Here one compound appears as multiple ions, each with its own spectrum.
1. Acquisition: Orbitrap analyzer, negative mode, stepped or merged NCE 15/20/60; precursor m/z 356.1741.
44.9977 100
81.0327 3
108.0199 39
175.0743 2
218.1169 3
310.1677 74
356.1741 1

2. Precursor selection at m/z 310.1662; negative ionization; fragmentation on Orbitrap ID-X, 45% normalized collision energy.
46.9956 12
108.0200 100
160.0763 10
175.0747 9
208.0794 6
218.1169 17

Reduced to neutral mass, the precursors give 311.1759 from 356.1741 as [M+HCOO]-; 311.1735 from 310.1662 as [M-H]-.
1. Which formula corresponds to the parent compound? C17H21N5O
2. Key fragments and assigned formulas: from the [M+HCOO]- precursor, 108.0199 C4H2N3O-
3. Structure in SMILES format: N(C(=O)C1CC2CC(N)C2C1)c1cnn(Cc2cccnc2)c1
